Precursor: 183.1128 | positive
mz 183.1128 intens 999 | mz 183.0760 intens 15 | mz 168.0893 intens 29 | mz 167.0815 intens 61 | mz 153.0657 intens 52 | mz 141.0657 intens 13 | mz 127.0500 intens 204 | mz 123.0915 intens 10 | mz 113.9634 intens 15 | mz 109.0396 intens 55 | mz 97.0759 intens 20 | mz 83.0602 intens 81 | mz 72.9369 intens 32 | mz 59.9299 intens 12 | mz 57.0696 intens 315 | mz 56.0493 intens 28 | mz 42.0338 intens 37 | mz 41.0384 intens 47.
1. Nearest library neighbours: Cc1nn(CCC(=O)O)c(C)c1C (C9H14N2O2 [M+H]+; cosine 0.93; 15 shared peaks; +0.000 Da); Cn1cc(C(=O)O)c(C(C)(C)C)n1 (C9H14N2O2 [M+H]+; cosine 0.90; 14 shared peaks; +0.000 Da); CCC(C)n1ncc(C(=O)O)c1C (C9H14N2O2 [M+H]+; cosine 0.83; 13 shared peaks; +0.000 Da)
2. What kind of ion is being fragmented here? [M+H]+
3. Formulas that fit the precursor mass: C9H14N2O2 (0.0 ppm), C4H15ClN6 (+4.7 ppm)
4. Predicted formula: C9H14N2O2
5. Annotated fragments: 167.0815 C8H11N2O2+; 153.0657 C7H9N2O2+; 127.0500 C5H7N2O2+; 109.0396 C5H5N2O+; 83.0602 C4H7N2+; 57.0696 C4H9+; 41.0384 C3H5+
6. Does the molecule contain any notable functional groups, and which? carboxylic acid; pyrazole
7. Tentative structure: Cn1nc(C(C)(C)C)cc1C(=O)O
8. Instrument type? Orbitrap ID-X, MSn scans merged into one pseudo-MS2
9. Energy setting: NCE 20/30/40/45/60 merged
